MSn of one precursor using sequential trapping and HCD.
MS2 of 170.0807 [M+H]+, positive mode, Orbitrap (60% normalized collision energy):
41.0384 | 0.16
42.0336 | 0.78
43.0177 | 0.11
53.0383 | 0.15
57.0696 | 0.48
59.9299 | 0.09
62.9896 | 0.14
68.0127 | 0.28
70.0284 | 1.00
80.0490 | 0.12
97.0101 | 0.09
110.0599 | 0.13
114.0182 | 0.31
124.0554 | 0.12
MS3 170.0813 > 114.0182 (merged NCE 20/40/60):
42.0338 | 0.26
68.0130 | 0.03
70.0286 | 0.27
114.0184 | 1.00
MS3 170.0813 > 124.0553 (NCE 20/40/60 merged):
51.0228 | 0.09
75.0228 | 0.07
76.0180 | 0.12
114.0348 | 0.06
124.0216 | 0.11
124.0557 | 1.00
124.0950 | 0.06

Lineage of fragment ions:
C8H12NO3+ -(C4H8)-> C4H4NO3+
{"formula": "C8H11NO3", "smiles": "CC(C)(C)c1ocnc1C(=O)O"}
